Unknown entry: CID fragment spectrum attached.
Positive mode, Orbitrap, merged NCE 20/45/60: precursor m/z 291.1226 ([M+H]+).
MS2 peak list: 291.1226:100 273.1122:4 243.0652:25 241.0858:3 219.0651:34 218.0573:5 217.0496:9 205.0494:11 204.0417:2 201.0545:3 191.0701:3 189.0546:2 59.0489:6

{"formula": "C16H18O5", "smiles": "C1c2c(cc3oc(C)cc(=O)c3c2OC)OC1C(C)(C)O", "name": "5-O-Methylvisamminol", "main_genus": "Saposhnikovia"}
